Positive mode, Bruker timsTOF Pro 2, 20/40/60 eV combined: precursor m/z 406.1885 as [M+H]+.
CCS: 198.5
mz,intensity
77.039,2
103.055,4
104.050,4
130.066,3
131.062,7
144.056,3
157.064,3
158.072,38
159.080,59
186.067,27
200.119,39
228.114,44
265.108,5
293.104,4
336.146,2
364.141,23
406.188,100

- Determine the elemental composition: C22H23N5O3
- Functional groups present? amide, benzene ring, pyridine, pyrazole
- SMILES: CC(C)n1ncc2c(C(=O)N3CC(C(N)=O)Oc4ccccc43)cc(C3CC3)nc21
